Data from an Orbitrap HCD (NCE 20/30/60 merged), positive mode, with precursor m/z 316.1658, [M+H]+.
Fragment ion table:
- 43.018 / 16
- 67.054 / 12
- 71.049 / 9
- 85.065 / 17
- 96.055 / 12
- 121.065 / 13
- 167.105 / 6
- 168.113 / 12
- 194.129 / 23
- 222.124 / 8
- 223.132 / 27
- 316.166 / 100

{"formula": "C17H21N3O3", "smiles": "CC(Oc1ccccc1)C(=O)Nc1cnn(CC2CCCO2)c1"}
